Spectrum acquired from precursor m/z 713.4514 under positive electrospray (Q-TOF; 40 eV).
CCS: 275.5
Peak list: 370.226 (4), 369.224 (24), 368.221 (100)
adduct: [2M+Na]+
formula: C21H31NO3
fragments: 368.221 C21H31NNaO3+
